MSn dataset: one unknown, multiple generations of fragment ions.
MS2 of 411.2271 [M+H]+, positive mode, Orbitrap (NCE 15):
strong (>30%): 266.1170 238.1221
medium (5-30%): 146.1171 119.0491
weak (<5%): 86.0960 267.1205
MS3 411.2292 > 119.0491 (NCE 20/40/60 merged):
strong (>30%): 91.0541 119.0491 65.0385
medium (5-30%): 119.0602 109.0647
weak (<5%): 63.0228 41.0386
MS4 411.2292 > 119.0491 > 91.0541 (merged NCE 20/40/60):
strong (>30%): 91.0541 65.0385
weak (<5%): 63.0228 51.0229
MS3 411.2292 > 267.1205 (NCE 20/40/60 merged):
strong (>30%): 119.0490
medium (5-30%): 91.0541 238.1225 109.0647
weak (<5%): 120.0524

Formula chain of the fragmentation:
C24H31N2O4+ -(C16H24N2O3)-> C8H7O+ -(CO)-> C7H7+
{"formula": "C24H30N2O4", "smiles": "COC(=O)C(CC(C)C)NC(=O)C(Cc1ccccc1)NC(=O)c1ccc(C)cc1"}
